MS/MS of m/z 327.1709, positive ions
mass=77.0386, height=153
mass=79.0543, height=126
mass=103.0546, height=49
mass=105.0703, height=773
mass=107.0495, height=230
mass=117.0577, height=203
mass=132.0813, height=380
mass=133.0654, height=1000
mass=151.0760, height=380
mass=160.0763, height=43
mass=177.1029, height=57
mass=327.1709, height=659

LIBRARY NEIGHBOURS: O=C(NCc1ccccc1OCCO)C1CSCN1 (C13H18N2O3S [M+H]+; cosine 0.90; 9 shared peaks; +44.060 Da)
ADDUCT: [M+H]+
FORMULA: C19H22N2O3
FRAGMENTS: 151.0760 C9H11O2+, 133.0654 C9H9O+, 132.0813 C9H10N+, 117.0577 C8H7N+, 107.0495 C7H7O+, 105.0703 C8H9+, 79.0543 C6H7+, 77.0386 C6H5+
SMILES: O=C(NCc1ccccc1OCCO)C1CCCc2cccnc21
NAME: N-{[2-(2-hydroxyethoxy)phenyl]methyl}-5,6,7,8-tetrahydroquinoline-8-carboxamide
INSTRUMENT: Bruker timsTOF Pro 2
COLLISION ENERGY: stepped 20/40/60 eV
CCS: 176.2
